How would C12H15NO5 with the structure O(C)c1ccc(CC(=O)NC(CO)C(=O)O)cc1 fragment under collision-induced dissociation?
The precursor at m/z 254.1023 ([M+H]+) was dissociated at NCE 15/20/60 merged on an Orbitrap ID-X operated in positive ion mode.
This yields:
HIGH: 121.065, 106.050. MID: 60.044, 88.039, 91.054, 95.049. LOW: 254.103, 236.091.
